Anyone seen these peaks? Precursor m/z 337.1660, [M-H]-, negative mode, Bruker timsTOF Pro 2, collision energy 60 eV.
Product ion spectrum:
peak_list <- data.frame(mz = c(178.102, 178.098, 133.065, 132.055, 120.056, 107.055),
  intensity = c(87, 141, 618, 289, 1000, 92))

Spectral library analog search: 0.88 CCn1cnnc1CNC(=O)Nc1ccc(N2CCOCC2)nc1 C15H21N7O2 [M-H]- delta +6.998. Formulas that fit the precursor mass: C12H19FN10O (+1.6 ppm), C11H23F5N4O2 (-2.5 ppm), C19H22N4O2 (-3.0 ppm), C15H18N10 (+5.0 ppm), C9H23FN10OS (-8.4 ppm); 37 CHNOPSFCl formulas within 10 ppm. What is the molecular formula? C19H22N4O2. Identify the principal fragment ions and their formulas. 132.055 C7H6N3-, 120.056 C6H6N3-. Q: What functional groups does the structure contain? urea, benzene ring, pyridine, morpholine. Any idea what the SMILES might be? O=C(Nc1ccc(N2CCOCC2)nc1)NC1CCc2ccccc21.
